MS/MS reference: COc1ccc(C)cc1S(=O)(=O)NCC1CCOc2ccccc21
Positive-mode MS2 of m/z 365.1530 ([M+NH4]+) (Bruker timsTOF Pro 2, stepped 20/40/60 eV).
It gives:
91.0550 ; intensité 91 C7H7+ / 143.0468 ; intensité 10 / 147.0819 ; intensité 100 C10H11O+
CCS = 263.6
